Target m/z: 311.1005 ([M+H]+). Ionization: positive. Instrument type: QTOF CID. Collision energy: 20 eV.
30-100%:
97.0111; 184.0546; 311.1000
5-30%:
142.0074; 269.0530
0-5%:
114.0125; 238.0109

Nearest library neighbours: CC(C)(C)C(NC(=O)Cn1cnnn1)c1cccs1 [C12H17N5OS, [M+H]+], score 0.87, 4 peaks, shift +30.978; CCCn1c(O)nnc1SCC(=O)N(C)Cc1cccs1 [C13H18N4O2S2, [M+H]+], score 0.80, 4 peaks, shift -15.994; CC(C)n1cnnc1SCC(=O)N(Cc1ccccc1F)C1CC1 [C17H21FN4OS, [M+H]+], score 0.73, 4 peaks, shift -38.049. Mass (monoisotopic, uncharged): 310.0922. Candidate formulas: C13H18N4OS2 (+3.3 ppm), C15H16F2N2OS (-6.2 ppm), C12H22O5S2 (+7.6 ppm); 59 CHNOPSFCl formulas within 10 ppm. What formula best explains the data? C13H18N4OS2. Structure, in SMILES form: CC(C)n1cnnc1SCC(=O)N(C)Cc1cccs1.
